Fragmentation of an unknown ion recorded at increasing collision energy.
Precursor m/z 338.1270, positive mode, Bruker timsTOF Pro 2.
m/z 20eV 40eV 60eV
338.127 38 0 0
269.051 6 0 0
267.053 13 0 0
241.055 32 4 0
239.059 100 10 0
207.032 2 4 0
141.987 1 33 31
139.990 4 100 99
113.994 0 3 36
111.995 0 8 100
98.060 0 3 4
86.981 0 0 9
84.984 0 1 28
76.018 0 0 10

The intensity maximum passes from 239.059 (C11H12ClN2O2+) at low energy to 111.995 (C5H3ClN+) at high energy.
Q: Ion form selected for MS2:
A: [M+H]+
Q: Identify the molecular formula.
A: C16H20ClN3O3
Q: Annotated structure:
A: COC1CC(C(=O)N2CCCC2)N(C(=O)c2ccncc2Cl)C1
